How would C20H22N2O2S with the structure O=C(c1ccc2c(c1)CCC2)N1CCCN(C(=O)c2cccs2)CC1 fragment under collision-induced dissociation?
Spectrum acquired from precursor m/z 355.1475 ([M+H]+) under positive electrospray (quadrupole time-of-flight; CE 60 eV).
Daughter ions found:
# dominant (above 30% of base peak)
117.0701 [C9H9+] 145.0659 [C10H9O+] 115.0544 [C9H7+] 91.0546 [C7H7+]
# intermediate (5-30%)
110.9902 [C5H3OS+]
